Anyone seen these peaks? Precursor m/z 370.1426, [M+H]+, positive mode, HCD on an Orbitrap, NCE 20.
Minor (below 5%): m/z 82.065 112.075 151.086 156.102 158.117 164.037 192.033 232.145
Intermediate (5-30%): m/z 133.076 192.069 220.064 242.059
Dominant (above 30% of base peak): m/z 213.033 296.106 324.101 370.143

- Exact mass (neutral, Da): 369.1358
- Report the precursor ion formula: C16H24N3O5S+
- Fragment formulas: 324.101 C14H18N3O4S+; 296.106 C13H18N3O3S+; 242.059 C9H12N3O3S+; 220.064 C8H14NO4S+; 213.033 C8H9N2O3S+; 192.069 C7H14NO3S+; 156.102 C8H14NO2+; 133.076 C8H9N2+
- Which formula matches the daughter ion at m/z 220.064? C8H14NO4S+
- Which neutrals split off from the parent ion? C2H6O (ethanol) to 324.101; C3H6O2 (C3H6O2 (methyl acetate or propionic acid)) to 296.106
- MolecularFormula: C16H23N3O5S
- Number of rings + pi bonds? 7
- Structural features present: ester; lactam; sulfonamide; piperidine
- Tentative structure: CCOC(=O)C1CCN(S(=O)(=O)c2cc3n(c2)CCCNC3=O)CC1
- Proposed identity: ETHYL 1-({1-OXO-1H,2H,3H,4H,5H-PYRROLO[1,2-A][1,4]DIAZEPIN-8-YL}SULFONYL)PIPERIDINE-4-CARBOXYLATE
